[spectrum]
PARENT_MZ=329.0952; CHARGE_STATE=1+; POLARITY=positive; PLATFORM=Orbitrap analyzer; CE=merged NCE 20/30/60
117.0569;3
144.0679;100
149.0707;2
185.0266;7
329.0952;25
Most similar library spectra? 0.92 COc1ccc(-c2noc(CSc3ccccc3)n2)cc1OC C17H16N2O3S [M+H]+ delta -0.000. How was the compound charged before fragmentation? [M+H]+. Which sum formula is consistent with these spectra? C17H16N2O3S. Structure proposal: CCOc1ccc(S(=O)(=O)Nc2cccc3cccnc23)cc1.
